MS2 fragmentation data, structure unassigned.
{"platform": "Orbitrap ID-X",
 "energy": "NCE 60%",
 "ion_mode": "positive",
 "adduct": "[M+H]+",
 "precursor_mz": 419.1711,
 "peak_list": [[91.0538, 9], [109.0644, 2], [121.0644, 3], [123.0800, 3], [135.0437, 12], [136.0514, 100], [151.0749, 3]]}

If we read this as [M+H]+, the neutral should be 419.1711 - 1.0073 = 418.1638 Da.
78 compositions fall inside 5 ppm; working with C23H22N4O4 (-0.7 ppm; RDBE 15).
Major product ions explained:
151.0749 C9H11O2+, loss of C14H12N4O2
135.0437 C8H7O2+, loss of C15H16N4O2
91.0538 C7H7+, loss of C16H16N4O4; benzyl/tropylium
The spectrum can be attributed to N-[(2,3-DIMETHOXYPHENYL)METHYL]-3-[5-(4-METHOXYPHENYL)-1,3,4-OXADIAZOL-2-YL]PYRIDIN-2-AMINE, C23H22N4O4, COc1ccc(-c2nnc(-c3cccnc3NCc3cccc(OC)c3OC)o2)cc1.
